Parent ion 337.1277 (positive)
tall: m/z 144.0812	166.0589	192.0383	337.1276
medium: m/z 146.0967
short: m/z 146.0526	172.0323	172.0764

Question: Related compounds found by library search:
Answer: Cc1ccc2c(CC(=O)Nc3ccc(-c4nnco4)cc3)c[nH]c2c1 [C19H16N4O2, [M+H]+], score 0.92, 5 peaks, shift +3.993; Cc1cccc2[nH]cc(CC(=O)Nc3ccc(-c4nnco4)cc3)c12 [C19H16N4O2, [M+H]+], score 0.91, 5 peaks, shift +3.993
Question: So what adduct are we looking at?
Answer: [M+H]+
Question: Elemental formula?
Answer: C16H15F3N4O
Question: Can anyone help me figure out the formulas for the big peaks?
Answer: 192.0383 C6H5F3N3O+; 166.0589 C5H7F3N3+; 144.0812 C10H10N+
Question: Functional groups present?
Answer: amide; benzene ring; indole; pyrazole; trifluoromethyl
Question: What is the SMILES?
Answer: Cn1nc(C(F)(F)F)cc1NC(=O)Cc1cn(C)c2ccccc12
Question: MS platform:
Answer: Bruker timsTOF Pro 2
Question: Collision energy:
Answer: 20 eV
Question: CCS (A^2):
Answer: 175.6
